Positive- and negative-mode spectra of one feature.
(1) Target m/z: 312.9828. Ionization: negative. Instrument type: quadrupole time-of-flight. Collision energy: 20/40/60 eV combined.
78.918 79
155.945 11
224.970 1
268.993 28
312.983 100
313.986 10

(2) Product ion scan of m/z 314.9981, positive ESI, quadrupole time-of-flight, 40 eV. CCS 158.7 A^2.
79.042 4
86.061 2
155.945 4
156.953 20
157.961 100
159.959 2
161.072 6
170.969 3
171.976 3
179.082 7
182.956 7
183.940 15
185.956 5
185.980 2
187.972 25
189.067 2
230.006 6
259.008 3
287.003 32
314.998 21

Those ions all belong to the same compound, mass 313.9901 from 312.9828 as [M-H]-, 313.9908 from 314.9981 as [M+H]+.
{"formula": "C11H11BrN2O4", "fragments": "from the [M-H]- precursor, 268.993 C10H10BrN2O2-; 155.945 C5H3BrN-; 78.918 Br-", "smiles": "O=C(O)C1CN(C(=O)c2ccncc2Br)CCO1", "name": "4-(3-bromopyridine-4-carbonyl)morpholine-2-carboxylic acid"}
